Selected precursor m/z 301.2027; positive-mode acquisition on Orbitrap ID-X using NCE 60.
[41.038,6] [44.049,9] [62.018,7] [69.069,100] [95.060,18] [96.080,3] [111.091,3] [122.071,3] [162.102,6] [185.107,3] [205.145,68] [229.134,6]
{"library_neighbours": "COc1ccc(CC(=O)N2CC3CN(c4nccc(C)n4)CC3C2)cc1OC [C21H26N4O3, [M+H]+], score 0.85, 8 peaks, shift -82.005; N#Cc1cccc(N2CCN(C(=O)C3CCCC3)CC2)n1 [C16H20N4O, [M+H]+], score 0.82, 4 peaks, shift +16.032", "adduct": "[M+H]+", "formula": "C17H24N4O", "fragments": "205.145 C11H17N4+; 162.102 C9H12N3+; 95.060 C5H7N2+; 69.069 C5H9+; 44.049 C2H6N+; 41.038 C3H5+", "smiles": "Cc1cc(N2CC3CN(C(=O)C4CCCC4)CC3C2)ncn1"}
